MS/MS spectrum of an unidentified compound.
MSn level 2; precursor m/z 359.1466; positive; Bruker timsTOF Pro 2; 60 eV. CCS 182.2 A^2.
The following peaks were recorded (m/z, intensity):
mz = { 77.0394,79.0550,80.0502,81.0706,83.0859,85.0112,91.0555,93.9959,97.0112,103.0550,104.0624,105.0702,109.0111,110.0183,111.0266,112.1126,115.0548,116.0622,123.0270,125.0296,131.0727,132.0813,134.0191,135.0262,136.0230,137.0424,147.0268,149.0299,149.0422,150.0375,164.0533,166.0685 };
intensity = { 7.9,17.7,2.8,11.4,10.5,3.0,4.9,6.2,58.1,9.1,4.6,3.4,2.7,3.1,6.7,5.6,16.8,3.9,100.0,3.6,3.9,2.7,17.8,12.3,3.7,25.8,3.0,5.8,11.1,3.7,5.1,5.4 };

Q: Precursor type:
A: [M+H]+
Q: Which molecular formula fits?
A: C16H26N2O3S2
Q: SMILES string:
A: CN(C1CCCCC1)S(=O)(=O)N1CC(CO)C(c2ccsc2)C1
